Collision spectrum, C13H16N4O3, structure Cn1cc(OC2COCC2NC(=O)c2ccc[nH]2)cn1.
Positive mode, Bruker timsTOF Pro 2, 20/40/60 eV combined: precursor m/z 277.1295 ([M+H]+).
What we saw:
66.034 (34) C4H4N+
86.061 (29) C4H8NO+
94.029 (884) C5H4NO+
99.056 (185) C4H7N2O+
111.056 (65) C5H7N2O+
114.055 (24) C5H8NO2+
125.071 (26) C6H9N2O+
137.071 (37) C7H9N2O+
149.072 (26) C8H9N2O+
157.098 (43) C7H13N2O2+
163.087 (63) C9H11N2O+
166.098 (31) C8H12N3O+
167.082 (111) C8H11N2O2+
184.108 (999) C8H14N3O2+
210.088 (33) C9H12N3O3+
277.130 (97) C13H17N4O3+
CCS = 162.1
